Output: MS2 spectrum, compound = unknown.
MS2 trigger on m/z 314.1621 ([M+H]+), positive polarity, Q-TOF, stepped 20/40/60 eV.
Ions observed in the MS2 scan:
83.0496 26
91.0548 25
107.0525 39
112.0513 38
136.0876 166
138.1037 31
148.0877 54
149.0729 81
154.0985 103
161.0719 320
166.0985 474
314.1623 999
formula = C16H19N5O2
smiles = Cc1ccc2oc(NCC3CCOC3c3nnc(C)[nH]3)nc2c1
